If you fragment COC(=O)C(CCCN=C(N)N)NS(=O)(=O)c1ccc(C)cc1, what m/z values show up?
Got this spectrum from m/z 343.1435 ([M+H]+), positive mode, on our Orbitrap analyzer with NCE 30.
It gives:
Product m/z Abundance
=======================
70.0648     6.3
128.0702    11.2
155.0163    14.4
224.0745    100.0
343.1451    10.6
